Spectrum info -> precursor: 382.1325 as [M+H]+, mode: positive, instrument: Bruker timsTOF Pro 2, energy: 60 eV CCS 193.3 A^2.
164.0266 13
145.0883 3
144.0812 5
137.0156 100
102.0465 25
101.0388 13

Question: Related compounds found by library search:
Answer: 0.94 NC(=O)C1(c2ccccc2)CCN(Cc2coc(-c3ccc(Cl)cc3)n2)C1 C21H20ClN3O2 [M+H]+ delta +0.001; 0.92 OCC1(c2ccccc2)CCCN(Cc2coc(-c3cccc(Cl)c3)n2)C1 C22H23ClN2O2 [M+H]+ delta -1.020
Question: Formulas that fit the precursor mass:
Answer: C13H18F3N5O5 (-2.0 ppm), C21H20ClN3O2 (+2.1 ppm), C14H22F3N5S2 (-4.3 ppm); 115 CHNOPSFCl formulas within 10 ppm
Question: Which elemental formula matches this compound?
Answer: C21H20ClN3O2
Question: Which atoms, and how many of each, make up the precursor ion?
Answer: C21H21ClN3O2+
Question: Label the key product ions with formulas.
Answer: 164.0266 C9H7ClN+; 144.0812 C10H10N+; 102.0465 C8H6+; 101.0388 C8H5+
Question: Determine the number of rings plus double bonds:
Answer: 13
Question: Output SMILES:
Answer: NC(=O)C1(c2ccccc2)CCN(Cc2coc(-c3cccc(Cl)c3)n2)C1
